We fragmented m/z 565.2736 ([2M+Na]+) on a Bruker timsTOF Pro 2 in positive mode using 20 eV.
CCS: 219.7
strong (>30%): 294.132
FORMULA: C13H21NO5
PRECURSOR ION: C26H42N2NaO10+
